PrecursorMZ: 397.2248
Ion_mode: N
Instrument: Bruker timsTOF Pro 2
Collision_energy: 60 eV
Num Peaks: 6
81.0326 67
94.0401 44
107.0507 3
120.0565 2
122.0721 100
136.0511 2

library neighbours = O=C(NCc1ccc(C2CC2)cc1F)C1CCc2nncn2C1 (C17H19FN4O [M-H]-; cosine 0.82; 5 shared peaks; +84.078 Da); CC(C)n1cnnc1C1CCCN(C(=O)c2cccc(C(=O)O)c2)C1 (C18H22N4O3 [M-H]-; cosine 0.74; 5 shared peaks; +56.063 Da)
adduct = [M+HCOO]-
formula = C21H28N4O
groups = amide; benzene ring
smiles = Cc1ccc(C2(CNC(=O)C3CCc4nncn4C3)CCCC2)c(C)c1
